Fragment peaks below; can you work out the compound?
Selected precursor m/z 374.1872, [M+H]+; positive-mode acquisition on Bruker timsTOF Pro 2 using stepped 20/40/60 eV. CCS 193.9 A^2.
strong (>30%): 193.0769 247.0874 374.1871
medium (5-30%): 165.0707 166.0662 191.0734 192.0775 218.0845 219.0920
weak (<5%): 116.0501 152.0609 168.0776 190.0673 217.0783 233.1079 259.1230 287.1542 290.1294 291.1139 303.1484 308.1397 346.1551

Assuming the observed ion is [M+H]+, M is 374.1872 - 1.0073 = 373.1799 Da.
Only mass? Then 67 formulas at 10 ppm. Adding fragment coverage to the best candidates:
C16H28F4NO2P +1.5 ppm, 89%
C14H25FN7O2P +2.1 ppm, 99%
C23H23N3O2 +2.4 ppm, 98%
C18H24ClN7 +4.7 ppm, 78%
Result: C23H23N3O2 (+2.4 ppm, RDBE 14). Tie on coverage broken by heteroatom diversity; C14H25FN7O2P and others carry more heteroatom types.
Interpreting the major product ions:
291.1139 C18H15N2O2+, loss of C5H9N
247.0874 C16H11N2O+, loss of C7H13NO
219.0920 C15H11N2+, loss of C8H13NO2
218.0845 C15H10N2+, loss of C8H14NO2
166.0662 C12H8N+, loss of C11H16N2O2
Everything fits O=C(c1cccc(-n2nccc2-c2ccccc2)c1)N1CCOC2(CCC2)C1, a C23H23N3O2 molecule.
